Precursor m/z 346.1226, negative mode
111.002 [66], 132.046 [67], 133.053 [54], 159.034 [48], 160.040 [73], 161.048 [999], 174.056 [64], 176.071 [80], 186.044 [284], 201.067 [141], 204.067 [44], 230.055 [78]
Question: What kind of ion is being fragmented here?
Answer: [M-H]-
Question: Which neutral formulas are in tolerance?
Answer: C17H21N3O3S (-1.4 ppm), C14H20ClF2N5O (-7.4 ppm), C12H19ClFN7O2 (+7.5 ppm); 73 CHNOPSFCl formulas within 10 ppm
Question: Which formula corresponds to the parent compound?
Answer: C17H21N3O3S
Question: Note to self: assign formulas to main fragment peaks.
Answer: 201.067 C11H9N2O2-; 186.044 C10H6N2O2-; 161.048 C9H7NO2-
Question: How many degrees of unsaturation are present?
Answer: 9
Question: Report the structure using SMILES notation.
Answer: CCc1cnc(NC(=O)N2CCc3cc(OC)c(OC)cc3C2)s1
Question: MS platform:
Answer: Bruker timsTOF Pro 2
Question: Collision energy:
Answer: 60 eV
Question: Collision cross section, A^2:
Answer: 261.6
